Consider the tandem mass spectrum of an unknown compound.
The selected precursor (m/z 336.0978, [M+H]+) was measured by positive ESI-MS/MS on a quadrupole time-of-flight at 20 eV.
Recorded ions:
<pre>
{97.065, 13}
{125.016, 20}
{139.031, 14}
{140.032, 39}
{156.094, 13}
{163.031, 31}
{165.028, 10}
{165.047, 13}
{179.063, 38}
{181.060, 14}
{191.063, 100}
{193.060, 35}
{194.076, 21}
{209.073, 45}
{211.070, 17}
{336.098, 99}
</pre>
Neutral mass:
335.0900
What's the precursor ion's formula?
C15H18ClF3NO2+
m/z 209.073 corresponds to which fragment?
C12H14ClO+
Suggest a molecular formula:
C15H17ClF3NO2
Structural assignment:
c1(Cl)ccccc1C1(CNC(=O)CC(F)(F)F)CCOCC1
